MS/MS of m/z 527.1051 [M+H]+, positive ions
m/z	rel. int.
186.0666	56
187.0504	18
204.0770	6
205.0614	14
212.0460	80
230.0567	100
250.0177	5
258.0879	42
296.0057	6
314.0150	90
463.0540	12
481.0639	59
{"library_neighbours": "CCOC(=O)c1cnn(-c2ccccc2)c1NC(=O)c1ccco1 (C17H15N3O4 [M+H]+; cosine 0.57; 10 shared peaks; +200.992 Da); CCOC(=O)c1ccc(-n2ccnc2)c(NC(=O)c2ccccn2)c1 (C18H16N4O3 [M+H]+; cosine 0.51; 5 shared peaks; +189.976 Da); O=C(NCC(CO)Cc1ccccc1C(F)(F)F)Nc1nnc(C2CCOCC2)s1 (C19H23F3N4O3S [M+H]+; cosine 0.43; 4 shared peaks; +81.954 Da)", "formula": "C24H17ClF2N6O4", "fragments": "481.0639 C22H12ClF2N6O3+; 250.0177 C11H6ClFN3O+; 212.0460 C11H6N3O2+; 204.0770 C10H10N3O2+; 186.0666 C10H8N3O+", "name": "Mycro3", "smiles": "CCOC(=O)c1cnn(-c2ccccc2)c1NC(=O)c1cc2nc(-c3ccco3)cc(C(F)(F)Cl)n2n1", "instrument": "Orbitrap ID-X", "collision_energy": "45% (normalized)"}
